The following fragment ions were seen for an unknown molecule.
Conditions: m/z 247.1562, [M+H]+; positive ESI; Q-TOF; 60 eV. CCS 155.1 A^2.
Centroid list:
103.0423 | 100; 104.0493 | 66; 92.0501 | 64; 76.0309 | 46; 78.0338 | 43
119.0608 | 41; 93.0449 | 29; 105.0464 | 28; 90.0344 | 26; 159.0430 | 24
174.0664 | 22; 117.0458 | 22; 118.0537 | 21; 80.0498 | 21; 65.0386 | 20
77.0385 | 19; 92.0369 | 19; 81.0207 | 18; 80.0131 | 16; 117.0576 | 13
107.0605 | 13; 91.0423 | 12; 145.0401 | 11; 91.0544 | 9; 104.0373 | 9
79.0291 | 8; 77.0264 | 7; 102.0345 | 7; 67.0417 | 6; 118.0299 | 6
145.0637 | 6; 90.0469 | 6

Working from [M+H]+: M = 247.1562 - 1.0073 = 246.1489 Da.
Note: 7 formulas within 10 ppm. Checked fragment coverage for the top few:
C10H19FN4O2 -1.1 ppm, 41%
C11H23N2O2P -3.2 ppm, 43%
C13H18N4O +3.5 ppm, 96%
Of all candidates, C13H18N4O explains the product ions best (+3.5 ppm, RDBE 7).
Main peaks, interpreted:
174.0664 C9H8N3O+, loss of C4H11N
159.0430 C8H5N3O+, loss of C5H14N
145.0401 C8H5N2O+, loss of C5H14N2
117.0458 C7H5N2+, loss of C6H14N2O
93.0449 C5H5N2+, loss of C8H14N2O
92.0369 C5H4N2+, loss of C8H15N2O
80.0498 C5H6N+, loss of C8H13N3O
Here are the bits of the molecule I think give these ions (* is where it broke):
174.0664 *C(=O)c1cnn(C)c1-n1cccc1
159.0430 *C(=O)c1cnn(*)c1-n1cccc1
ID: CCC(C)NC(=O)c1cnn(C)c1-n1cccc1  FORMULA: C13H18N4O
